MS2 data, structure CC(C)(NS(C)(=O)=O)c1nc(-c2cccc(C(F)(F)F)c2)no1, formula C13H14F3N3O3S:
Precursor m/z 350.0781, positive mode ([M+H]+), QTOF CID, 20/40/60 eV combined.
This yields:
strong (>30%): 255.075 136.043
medium (5-30%): 350.079 215.044 187.049 145.027 96.012
CCS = 174.1
